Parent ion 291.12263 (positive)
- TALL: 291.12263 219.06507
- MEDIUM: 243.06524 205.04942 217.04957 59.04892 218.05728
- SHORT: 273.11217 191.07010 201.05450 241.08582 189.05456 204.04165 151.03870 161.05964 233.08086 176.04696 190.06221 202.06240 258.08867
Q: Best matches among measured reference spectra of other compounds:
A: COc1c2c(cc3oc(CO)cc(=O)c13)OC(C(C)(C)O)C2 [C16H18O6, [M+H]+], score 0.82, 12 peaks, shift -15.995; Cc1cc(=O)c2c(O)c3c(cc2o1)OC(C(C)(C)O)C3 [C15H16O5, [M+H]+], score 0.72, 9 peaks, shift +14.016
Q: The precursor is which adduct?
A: [M+H]+
Q: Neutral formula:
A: C16H18O5
Q: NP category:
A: Polyketides > Chromanes > Chromones
Q: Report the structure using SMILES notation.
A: COc1c2c(cc3oc(C)cc(=O)c13)OC(C(C)(C)O)C2
Q: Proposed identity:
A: 5-O-Methylvisamminol
Q: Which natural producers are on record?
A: Saposhnikovia divaricata
Q: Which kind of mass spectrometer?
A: Orbitrap ID-X
Q: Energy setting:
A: NCE 20/45/60 merged
